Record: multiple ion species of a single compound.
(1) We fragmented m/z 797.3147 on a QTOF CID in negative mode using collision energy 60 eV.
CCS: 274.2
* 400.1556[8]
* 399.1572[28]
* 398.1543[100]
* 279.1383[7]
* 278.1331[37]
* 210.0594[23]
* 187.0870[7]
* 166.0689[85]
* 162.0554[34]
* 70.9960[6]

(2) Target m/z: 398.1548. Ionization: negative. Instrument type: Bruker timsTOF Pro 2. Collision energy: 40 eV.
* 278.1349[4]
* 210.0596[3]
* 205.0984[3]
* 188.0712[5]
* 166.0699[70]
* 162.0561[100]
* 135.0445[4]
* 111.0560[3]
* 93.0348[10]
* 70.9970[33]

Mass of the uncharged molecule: 399.1610 from 797.3147 as [2M-H]-; 399.1621 from 398.1548 as [M-H]-.
Question: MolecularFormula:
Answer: C21H25N3O3S
Question: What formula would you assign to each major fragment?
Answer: from the [2M-H]- precursor, 398.1543 C21H24N3O3S-, 278.1331 C14H20N3OS-, 166.0689 C9H12NS-, 162.0554 C9H8NO2-
Question: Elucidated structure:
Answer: c1(C)nc(C2CCCC2)sc1C(=O)N1CCN(C(=O)c2ccccc2O)CC1
